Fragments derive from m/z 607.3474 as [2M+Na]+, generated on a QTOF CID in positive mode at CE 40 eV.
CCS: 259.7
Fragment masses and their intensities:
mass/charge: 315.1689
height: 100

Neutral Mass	292.1787
Formula	C16H24N2O3
